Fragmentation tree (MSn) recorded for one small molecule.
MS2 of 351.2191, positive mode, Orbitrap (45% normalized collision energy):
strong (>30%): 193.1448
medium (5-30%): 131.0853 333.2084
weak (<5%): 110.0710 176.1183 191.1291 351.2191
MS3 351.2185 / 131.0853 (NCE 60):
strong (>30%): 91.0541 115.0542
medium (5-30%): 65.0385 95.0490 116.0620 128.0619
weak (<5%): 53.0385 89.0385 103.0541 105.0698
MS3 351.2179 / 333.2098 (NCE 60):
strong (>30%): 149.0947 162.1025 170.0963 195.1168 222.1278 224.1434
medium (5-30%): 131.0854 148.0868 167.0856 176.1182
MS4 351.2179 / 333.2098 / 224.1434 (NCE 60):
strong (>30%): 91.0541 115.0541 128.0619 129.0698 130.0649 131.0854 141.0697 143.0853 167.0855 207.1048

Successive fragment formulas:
C21H27N4O+, minus C11H16N4O gives C10H11+
C21H27N4O+, minus H2O gives C21H25N4+, minus C5H7N3 gives C16H18N+
adduct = [M+H]+
formula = C21H26N4O
smiles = O=C(Cc1ccc2c(c1)CCC2)N1CCC(c2nnc3n2CCC3)CC1
